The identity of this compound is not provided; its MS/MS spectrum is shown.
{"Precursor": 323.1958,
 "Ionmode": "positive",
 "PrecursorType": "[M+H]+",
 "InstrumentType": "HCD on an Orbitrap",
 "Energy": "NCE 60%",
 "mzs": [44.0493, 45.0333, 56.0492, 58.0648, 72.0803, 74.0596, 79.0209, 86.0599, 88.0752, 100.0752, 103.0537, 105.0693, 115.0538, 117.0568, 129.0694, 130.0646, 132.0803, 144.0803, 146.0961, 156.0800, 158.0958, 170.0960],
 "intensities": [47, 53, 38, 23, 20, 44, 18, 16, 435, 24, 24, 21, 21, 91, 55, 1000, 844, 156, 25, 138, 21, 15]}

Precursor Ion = C17H27N2O4+
Fragments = 156.0800 C11H10N+; 144.0803 C10H10N+; 132.0803 C9H10N+; 130.0646 C9H8N+; 129.0694 C10H9+; 117.0568 C8H7N+; 88.0752 C4H10NO+; 45.0333 C2H5O+
Formula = C17H26N2O4
Name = 1-[(2-HYDROXY-3-METHOXYPROPYL)(2-HYDROXYETHYL)AMINO]-3-(1H-INDOL-1-YL)PROPAN-2-OL
Smiles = COCC(O)CN(CCO)CC(O)Cn1ccc2ccccc21
